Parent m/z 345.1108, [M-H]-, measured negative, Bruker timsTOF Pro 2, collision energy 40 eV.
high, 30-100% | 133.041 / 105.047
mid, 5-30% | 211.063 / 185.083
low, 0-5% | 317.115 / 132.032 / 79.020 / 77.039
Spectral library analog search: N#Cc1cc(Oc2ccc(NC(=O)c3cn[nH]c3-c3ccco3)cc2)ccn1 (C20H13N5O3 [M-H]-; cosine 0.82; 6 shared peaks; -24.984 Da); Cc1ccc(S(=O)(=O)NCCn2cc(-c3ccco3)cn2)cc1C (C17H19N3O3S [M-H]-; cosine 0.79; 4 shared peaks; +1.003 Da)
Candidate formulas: C18H14N6O2 (+0.7 ppm), C14H19FN2O7 (+1.3 ppm), C8H21ClFN8O2P (-4.9 ppm), C10H19ClN10S (-6.5 ppm); 87 CHNOPSFCl formulas within 10 ppm
Formula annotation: C18H14N6O2
Fragment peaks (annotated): 211.063 C11H7N4O-; 185.083 C10H9N4-; 133.041 C7H5N2O-; 105.047 C6H5N2-
Give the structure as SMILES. O=C(Nc1ccc(Nc2ncccn2)cc1)c1cn[nH]c1-c1ccco1
